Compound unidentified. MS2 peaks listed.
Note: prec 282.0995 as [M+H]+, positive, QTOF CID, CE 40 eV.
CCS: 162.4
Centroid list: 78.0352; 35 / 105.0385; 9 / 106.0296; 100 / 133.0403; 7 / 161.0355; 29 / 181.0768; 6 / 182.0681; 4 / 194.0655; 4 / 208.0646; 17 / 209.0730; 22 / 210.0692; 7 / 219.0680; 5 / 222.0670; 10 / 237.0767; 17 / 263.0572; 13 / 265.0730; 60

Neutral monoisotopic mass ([M+H]+): 282.0995 - 1.0073 = 281.0922 Da
Accurate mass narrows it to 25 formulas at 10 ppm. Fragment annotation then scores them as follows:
C11H12FN5O3 -0.7 ppm, 92%
C12H16N3O3P -2.5 ppm, 94%
C13H16ClN3O2 -3.1 ppm, 83%
C14H11N5O2 +3.4 ppm, 92%
C11H15N5O2S -8.6 ppm, 88%
Result: C14H11N5O2 (+3.4 ppm, RDBE 12). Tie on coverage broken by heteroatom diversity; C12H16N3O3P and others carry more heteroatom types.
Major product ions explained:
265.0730 C14H9N4O2+, loss of ammonia (H3N)
237.0767 C13H9N4O+, loss of formamide (or NH3 + CO) (CH3NO)
222.0670 C13H8N3O+, loss of CH4N2O
219.0680 C13H7N4+, loss of CH5NO2
106.0296 C6H4NO+, loss of C8H8N4O
78.0352 C5H4N+, loss of C9H8N4O2
Formula C14H11N5O2 - structure c1c(NC(=O)c2cccnc2)ccc2[nH]nc(C(N)=O)c12.
